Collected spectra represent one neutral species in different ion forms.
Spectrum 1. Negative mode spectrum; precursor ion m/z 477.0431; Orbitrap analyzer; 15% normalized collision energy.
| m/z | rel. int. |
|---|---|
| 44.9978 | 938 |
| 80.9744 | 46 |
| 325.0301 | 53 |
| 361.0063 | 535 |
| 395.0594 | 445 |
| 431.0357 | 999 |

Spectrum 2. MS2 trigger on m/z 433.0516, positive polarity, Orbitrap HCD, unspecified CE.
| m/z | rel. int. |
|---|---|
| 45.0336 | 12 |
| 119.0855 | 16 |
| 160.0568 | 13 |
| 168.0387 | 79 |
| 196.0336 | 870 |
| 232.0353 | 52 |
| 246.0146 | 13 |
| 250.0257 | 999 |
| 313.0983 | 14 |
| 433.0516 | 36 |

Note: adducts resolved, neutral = 432.0449 from 477.0431 as [M+HCOO]-, 432.0443 from 433.0516 as [M+H]+.
From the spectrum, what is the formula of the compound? C14H14ClF5N4O2S
Label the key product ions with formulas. from the [M+HCOO]- precursor, 431.0357 C14H13ClF5N4O2S-; 395.0594 C14H12F5N4O2S-
What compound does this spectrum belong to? Padsevonil
Propose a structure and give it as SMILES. COCc1nn2c(CN3CC(CC(F)(F)Cl)CC3=O)c(C(F)(F)F)nc2s1
